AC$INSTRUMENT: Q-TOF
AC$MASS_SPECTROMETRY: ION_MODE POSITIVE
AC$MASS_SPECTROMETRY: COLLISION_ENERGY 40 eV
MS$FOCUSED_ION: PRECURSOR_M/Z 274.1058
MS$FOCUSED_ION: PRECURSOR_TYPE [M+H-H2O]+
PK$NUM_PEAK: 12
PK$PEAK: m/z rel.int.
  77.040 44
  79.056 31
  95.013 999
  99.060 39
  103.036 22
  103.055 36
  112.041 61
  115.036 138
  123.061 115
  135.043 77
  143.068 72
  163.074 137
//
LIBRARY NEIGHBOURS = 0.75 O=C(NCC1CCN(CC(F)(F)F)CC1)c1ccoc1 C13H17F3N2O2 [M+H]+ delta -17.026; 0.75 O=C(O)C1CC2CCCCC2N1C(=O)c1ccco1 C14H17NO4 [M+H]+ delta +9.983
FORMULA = C13H16F3NO3
GROUPS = amide; alcohol; furan; trifluoromethyl
SMILES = O=C(NCC1(O)CCCC(C(F)(F)F)C1)c1ccco1
NAME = N-{[1-hydroxy-3-(trifluoromethyl)cyclohexyl]methyl}furan-2-carboxamide
